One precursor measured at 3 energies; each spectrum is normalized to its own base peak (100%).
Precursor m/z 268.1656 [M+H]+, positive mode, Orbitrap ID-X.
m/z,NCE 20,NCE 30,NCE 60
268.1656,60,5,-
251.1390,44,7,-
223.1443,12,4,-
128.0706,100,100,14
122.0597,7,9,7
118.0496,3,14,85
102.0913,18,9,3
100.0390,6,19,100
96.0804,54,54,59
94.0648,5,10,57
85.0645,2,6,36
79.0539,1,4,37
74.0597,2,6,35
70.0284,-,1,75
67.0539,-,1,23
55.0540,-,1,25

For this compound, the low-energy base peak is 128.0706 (C6H10NO2+) and the high-energy base peak is 100.0390 (C4H6NO2+).
Assign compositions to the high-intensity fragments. 251.1390 C13H19N2O3+; 223.1443 C12H19N2O2+; 128.0706 C6H10NO2+; 102.0913 C5H12NO+; 100.0390 C4H6NO2+; 96.0804 C6H10N+; 94.0648 C6H8N+; 85.0645 C5H9O+. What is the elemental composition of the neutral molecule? C13H21N3O3. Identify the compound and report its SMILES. COC1CCN(C(=O)C(=O)N2CC(N)C3(CC3)C2)C1.
